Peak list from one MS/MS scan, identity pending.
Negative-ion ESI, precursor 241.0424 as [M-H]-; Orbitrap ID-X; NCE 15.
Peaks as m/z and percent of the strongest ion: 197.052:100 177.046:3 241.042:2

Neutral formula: C10H8F2N2O3
Which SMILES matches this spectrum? O=C(O)c1cc(N2CCNC2=O)c(F)cc1F
